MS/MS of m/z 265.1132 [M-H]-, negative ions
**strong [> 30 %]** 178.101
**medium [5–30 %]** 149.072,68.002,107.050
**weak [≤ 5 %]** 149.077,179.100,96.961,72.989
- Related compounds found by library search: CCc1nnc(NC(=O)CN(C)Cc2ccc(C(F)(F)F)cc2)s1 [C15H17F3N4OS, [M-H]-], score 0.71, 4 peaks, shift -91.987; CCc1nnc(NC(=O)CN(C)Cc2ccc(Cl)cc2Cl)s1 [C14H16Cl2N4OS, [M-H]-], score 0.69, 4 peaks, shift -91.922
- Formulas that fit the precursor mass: C12H18N4OS (+1.3 ppm), C9H16F6N2 (-4.9 ppm), C8H18N4O6 (-8.1 ppm); 18 CHNOPSFCl formulas within 10 ppm
- Predicted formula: C12H18N4OS
- Unsaturation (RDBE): 6
- Structure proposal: CCc1nnc(NC(=O)C2CC23CCNCC3)s1
- Any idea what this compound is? N-(5-ethyl-1,3,4-thiadiazol-2-yl)-6-azaspiro[2.5]octane-1-carboxamide
- MS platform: Bruker timsTOF Pro 2
- Collision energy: 60 eV
- CCS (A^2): 167.6
